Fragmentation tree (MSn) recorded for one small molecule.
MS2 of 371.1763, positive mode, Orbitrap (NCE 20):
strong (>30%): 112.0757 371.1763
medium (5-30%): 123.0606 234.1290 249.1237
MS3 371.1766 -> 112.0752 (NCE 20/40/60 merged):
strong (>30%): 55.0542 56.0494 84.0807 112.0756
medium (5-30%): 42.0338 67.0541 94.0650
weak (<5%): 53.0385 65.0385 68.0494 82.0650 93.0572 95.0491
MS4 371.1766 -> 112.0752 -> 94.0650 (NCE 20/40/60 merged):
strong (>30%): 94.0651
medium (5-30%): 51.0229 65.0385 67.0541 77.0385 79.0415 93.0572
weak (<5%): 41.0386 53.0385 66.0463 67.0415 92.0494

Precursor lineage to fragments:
C21H24FN2O3+ -(C15H14FNO2)-> C6H10NO+ -(H2O)-> C6H8N+
Precursor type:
[M+H]+
So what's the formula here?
C21H23FN2O3
Candidate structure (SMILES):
CC(c1ccccc1F)N1CCC(C(=O)Nc2ccc3c(c2)OCO3)CC1
